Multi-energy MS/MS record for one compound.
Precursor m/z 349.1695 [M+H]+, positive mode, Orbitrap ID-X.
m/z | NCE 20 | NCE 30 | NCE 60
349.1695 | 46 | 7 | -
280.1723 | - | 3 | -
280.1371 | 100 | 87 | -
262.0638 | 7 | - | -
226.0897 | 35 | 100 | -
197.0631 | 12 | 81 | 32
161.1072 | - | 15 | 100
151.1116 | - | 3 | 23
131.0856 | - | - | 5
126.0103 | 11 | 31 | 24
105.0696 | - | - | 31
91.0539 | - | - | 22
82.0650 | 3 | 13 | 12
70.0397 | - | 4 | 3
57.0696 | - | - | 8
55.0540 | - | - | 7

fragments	280.1371 C15H22NO2S+, 226.0897 C11H16NO2S+, 197.0631 C10H13O2S+, 82.0650 C5H8N+
formula	C17H24N4O2S
smiles	c1cc(C(C)(C)C)ccc1S(=O)(=O)N1CCC(n2nccn2)CC1
